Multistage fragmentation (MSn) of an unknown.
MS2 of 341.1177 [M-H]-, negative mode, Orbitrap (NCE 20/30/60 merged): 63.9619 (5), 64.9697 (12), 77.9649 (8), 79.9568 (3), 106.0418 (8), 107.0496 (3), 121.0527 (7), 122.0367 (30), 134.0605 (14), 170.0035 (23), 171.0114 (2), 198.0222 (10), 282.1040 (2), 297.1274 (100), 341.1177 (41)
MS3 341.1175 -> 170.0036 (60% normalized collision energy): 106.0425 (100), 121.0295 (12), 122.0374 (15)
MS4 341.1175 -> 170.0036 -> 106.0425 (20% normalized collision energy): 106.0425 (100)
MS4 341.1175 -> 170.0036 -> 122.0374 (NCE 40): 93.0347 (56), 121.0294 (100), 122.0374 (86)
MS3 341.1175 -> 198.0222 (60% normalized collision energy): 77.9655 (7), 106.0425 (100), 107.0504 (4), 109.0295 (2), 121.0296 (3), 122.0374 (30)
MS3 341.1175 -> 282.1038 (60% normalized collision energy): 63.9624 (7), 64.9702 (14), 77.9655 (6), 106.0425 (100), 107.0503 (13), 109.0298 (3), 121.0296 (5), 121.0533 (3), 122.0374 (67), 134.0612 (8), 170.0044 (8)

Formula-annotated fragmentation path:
C15H21N2O5S- -(C8H15N2O2)-> C7H6O3S- -(O2S)-> C7H6O-
C15H21N2O5S- -(C8H15N2O2)-> C7H6O3S- -(OS)-> C7H6O2-
C15H21N2O5S- -(C7H13NO2)-> C8H8NO3S-
C15H21N2O5S- -(C2H3O2)-> C13H18N2O3S-
What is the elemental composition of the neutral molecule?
C15H22N2O5S
Any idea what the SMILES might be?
c1cc(S(=O)(=O)N2CCCN(CC(=O)O)CC2)cc(C)c1OC
